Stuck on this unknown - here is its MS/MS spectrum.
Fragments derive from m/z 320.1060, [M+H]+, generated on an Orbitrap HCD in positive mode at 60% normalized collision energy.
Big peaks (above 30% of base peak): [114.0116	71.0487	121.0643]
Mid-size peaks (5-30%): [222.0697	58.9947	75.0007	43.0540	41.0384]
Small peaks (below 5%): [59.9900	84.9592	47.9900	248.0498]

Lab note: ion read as [M+H]+, so M = 320.1060 - 1.0073 = 319.0987 Da.
At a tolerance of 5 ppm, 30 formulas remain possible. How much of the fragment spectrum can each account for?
C15H17N3O3S -1.1 ppm, 99%
C10H18ClN7OS +1.6 ppm, 99%
C7H19ClFN7O2S -2.0 ppm, 99%
C9H18N7O2PS +2.2 ppm, 99%
C12H18FN3O4S -4.6 ppm, 99%
Tie-break: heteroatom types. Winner C15H17N3O3S (-1.1 ppm, RDBE 9); runner-up C10H18ClN7OS needs more element kinds.
Fragment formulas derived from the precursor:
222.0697 C10H12N3OS+, loss of C5H6O2
121.0643 C8H9O+, loss of C7H9N3O2S; methoxybenzyl
114.0116 C3H4N3S+, loss of C12H14O3
71.0487 C4H7O+, loss of C11H11N3O2S
43.0540 C3H7+, loss of C12H11N3O3S
41.0384 C3H5+, loss of C12H13N3O3S
Structure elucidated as COc1ccc(Cc2nnc(NC(=O)C3CCCO3)s2)cc1; its formula is C15H17N3O3S.
